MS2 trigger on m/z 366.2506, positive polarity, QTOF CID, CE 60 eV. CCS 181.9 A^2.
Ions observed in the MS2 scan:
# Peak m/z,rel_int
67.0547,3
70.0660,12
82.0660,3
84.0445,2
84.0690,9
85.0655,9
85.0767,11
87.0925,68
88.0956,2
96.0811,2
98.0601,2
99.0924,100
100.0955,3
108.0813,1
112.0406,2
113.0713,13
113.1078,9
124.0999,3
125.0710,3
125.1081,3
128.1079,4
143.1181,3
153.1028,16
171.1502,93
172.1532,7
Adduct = [M+H]+
Formula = C18H31N5O3
Smiles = C1CN(C2CCOCC2)CCN1C(=O)NCCCc1nc(C(C)C)no1
